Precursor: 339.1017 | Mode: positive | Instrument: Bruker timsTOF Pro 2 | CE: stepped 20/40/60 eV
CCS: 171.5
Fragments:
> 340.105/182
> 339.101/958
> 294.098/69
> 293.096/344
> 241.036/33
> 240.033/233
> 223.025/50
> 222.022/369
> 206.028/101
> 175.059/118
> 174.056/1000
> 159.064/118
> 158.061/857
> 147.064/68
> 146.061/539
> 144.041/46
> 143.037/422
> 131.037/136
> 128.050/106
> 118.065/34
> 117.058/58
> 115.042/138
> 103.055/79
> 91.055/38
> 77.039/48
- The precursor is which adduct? [M+H]+
- Neutral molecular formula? C15H18N2O5S
- Connectivity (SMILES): CCCC(NS(=O)(=O)c1ccc(OC)c2cccnc12)C(=O)O
